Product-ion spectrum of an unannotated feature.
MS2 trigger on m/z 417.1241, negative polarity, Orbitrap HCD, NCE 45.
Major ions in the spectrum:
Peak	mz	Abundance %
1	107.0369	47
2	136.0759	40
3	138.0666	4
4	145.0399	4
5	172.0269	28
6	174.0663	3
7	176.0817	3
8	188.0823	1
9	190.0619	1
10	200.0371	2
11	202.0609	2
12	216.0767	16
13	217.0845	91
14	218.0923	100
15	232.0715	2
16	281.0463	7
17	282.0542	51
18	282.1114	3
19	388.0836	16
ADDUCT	[M-H]-
FORMULA	C19H22N4O5S
SMILES	CCOc1ccc(NS(=O)(=O)c2cc(-c3[nH]ncc3C(=O)N(C)C)oc2C)cc1
NAME	5-{4-[(4-ETHOXYPHENYL)SULFAMOYL]-5-METHYLFURAN-2-YL}-N,N-DIMETHYL-1H-PYRAZOLE-4-CARBOXAMIDE
